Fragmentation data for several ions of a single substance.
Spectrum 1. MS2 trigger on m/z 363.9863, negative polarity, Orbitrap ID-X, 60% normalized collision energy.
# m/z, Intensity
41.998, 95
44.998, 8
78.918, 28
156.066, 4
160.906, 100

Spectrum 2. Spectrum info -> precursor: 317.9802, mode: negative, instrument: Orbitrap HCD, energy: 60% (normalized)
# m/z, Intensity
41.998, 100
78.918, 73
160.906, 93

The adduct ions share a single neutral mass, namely 318.9881 from 363.9863 as [M+HCOO]-; 318.9875 from 317.9802 as [M-H]-.
Formula	C11H14BrNO3S
Fragments	from the [M+HCOO]- precursor, 78.918 Br-, 41.998 CNO-
Smiles	O=C(NCC1(O)CCOCC1)c1cc(Br)cs1
